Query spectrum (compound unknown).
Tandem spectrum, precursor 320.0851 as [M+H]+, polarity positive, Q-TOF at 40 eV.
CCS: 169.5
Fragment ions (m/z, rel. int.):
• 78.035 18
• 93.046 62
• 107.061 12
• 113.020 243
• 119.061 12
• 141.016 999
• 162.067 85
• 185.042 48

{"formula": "C15H11F2N3O3", "groups": "ester; benzene ring; pyridine; aryl fluoride", "smiles": "O=C(OCCn1nc2ccccn2c1=O)c1ccc(F)c(F)c1"}
